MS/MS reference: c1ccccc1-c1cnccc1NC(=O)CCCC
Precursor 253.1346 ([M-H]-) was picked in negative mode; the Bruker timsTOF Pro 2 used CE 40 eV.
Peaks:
116.051 35
167.063 525 (C11H7N2-)
169.077 999 (C11H9N2-)
170.063 40
209.074 51 (C13H9N2O-)
253.133 142
CCS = 161.8
